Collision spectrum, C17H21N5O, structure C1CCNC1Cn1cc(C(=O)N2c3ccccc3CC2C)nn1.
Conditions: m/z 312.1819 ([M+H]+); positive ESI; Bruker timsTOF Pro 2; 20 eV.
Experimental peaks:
84.081 100 C5H10N+
151.087 52
111.092 33
123.092 12
312.181 7 C17H22N5O+
173.108 7
187.123 4
134.097 4 C9H12N+
Ion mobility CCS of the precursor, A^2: 180.2
